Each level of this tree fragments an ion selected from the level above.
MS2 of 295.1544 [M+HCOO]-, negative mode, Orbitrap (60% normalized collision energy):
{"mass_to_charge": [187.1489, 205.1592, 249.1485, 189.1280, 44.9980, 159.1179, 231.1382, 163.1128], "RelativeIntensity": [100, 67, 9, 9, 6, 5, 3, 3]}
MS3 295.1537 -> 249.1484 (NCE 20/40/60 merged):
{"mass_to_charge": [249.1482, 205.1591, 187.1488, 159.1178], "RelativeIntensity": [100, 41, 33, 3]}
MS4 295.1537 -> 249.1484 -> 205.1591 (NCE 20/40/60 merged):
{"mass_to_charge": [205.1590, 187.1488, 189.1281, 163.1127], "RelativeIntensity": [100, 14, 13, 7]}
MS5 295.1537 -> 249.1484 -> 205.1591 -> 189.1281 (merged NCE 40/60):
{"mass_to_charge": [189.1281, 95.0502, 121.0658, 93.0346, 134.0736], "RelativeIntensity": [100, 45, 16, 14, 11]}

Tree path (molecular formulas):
C16H23O5- -(CH2O2)-> C15H21O3- -(CO2)-> C14H21O- -(CH4)-> C13H17O-
Q: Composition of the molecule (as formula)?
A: C15H22O3
Q: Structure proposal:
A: CC1CCC2C(C(=O)O)=CC3(O)CC(C)(C)CC123
